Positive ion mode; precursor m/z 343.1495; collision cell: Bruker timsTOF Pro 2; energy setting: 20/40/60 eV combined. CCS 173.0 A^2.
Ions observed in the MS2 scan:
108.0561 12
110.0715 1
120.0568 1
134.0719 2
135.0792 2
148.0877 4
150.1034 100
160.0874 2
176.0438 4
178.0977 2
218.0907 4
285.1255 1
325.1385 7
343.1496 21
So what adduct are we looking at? [M+H]+
Which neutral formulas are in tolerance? C14H17F3N6O (+1.8 ppm), C11H19ClN10O (-2.8 ppm), C16H18N6O3 (-5.3 ppm), C18H24ClFO3 (+7.1 ppm); 62 CHNOPSFCl formulas within 10 ppm
Formula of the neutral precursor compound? C14H17F3N6O
Annotated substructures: lactam, pyrazole, trifluoromethyl
Tentative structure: n1c(N2CCCC(Nc3ccn(CC(F)(F)F)n3)C2=O)ccn1C
